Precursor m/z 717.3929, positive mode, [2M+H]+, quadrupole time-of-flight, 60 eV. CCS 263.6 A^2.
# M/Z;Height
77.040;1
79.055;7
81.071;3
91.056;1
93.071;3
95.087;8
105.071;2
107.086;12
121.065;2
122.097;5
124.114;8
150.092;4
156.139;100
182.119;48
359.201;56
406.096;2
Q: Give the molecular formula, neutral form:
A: C17H30N2O4S
Q: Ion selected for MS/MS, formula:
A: C34H61N4O8S2+
Q: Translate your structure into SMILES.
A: COCC1(C2CCC2)CN(C(=O)NCCC2CCS(=O)(=O)CC2)C1
